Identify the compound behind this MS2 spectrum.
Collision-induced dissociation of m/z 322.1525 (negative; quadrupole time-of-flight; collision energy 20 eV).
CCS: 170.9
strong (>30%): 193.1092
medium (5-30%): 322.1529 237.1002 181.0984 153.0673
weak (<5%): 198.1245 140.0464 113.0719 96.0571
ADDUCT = [M-H]-
NEUTRAL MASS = 323.1594
PRECURSOR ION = C14H20N5O4-
FORMULA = C14H21N5O4
RDBE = 7
GROUPS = carboxylic acid, amide, urea, pyrrolidine, pyrazole
SMILES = CC(C)NC(=O)N1CCCC1C(=O)Nc1ccn(CC(=O)O)n1
